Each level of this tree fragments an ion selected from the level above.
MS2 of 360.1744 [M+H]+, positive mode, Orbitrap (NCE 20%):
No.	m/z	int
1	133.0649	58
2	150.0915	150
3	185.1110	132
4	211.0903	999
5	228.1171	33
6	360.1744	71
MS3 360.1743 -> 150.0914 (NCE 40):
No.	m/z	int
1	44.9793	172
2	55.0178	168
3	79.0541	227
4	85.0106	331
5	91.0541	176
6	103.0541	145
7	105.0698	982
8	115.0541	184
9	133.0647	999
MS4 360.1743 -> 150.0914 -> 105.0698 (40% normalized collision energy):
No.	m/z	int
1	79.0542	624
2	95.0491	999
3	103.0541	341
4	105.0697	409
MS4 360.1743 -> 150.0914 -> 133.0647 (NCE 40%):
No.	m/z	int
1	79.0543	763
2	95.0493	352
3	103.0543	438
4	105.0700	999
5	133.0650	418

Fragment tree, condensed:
C19H26N3O2S+ -(C10H14N2OS)-> C9H12NO+ -(CH3NO)-> C8H9+
C19H26N3O2S+ -(C10H14N2OS)-> C9H12NO+ -(H3N)-> C9H9O+
formula: C19H25N3O2S
smiles: s1cc(CCNC(=O)NC2c3ccccc3CC2O)nc1C(C)(C)C
